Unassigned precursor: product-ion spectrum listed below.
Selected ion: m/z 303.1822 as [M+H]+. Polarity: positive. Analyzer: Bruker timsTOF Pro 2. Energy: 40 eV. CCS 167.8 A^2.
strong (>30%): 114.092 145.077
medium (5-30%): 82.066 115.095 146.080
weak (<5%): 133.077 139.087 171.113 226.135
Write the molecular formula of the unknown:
C16H22N4O2
Translate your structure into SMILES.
COCC1(C(N)=O)CCCN1Cc1nc2ccccc2n1C
Compound:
2-(methoxymethyl)-1-[(1-methyl-1H-1,3-benzodiazol-2-yl)methyl]pyrrolidine-2-carboxamide
